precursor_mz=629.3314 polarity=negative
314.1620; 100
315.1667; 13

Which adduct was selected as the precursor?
[2M-H]-
So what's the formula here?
C16H21N5O2
Instrument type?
Bruker timsTOF Pro 2
Which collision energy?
20 eV
Collision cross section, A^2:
252.2
